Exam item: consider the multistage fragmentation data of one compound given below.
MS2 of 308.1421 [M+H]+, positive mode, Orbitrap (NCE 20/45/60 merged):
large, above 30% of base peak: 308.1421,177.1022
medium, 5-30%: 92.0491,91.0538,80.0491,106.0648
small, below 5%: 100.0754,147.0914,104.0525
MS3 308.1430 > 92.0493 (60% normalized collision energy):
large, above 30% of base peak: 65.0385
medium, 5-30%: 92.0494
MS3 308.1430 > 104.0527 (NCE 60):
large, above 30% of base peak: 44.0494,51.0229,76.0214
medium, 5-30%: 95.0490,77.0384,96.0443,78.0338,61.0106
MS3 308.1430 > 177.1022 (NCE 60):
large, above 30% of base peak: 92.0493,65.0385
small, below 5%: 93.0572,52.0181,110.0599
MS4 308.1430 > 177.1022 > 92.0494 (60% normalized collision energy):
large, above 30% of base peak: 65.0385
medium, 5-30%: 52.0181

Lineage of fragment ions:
C15H22N3O2S+ -(C9H16N2O2S)-> C6H6N+
C15H22N3O2S+ -(C11H12N2O2)-> C4H10NS+
C15H22N3O2S+ -(C5H9NOS)-> C10H13N2O+ -(C4H7NO)-> C6H6N+
Write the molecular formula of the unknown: C15H21N3O2S. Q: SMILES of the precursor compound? O=C(C1CN(Cc2ccncc2)CCO1)N1CCSCC1.
